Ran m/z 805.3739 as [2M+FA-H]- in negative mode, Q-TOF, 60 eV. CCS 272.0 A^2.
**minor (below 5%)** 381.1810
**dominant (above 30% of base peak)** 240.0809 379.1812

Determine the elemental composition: C18H28N4O3S. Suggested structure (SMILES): c1cc(S(N)(=O)=O)ccc1N1CCN(C(=O)NC2CCCC2(C)C)CC1.
